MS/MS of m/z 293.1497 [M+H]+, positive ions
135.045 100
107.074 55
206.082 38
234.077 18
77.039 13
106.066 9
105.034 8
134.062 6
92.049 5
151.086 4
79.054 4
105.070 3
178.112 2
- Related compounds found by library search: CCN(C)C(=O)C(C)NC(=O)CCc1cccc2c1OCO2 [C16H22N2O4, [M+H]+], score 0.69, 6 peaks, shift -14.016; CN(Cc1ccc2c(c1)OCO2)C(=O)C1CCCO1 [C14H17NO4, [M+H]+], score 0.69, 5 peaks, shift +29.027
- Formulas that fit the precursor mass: C15H20N2O4 (+0.4 ppm), C13H17FN6O (-8.1 ppm), C13H19F3N2O2 (+8.8 ppm); 23 CHNOPSFCl formulas within 10 ppm
- Empirical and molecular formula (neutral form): C15H20N2O4
- State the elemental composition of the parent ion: C15H21N2O4+
- What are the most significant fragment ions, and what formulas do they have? 234.077 C12H12NO4+; 206.082 C11H12NO3+; 135.045 C8H7O2+; 134.062 C8H8NO+; 107.074 C7H9N+; 106.066 C7H8N+; 105.034 C7H5O+; 77.039 C6H5+
- RDBE: 7
- Propose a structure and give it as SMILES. CCN(C)C(=O)C(C)NC(=O)Cc1ccc2c(c1)OCO2
- Instrument: Bruker timsTOF Pro 2
- Which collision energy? stepped 20/40/60 eV
- Collision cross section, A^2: 169.1
